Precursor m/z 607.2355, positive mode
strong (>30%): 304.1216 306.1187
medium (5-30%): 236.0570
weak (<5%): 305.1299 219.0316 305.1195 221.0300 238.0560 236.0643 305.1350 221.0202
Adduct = [2M+H]+
Formula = C16H18ClN3O
Fragments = 304.1216 C16H19ClN3O+
Rdbe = 9
Smiles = Cc1nn(-c2ccc(Cl)cc2)cc1C(=O)NC1CCCC1
Instrument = Bruker timsTOF Pro 2
Collision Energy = 40 eV
